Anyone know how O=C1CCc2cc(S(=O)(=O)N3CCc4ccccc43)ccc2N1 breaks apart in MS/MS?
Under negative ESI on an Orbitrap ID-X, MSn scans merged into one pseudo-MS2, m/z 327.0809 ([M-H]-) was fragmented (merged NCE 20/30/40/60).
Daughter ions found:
{44.9981, 11};{132.0455, 19};{133.0533, 9};{145.0533, 30};{160.0403, 8};{161.0481, 100};{209.0147, 15};{327.0810, 25}
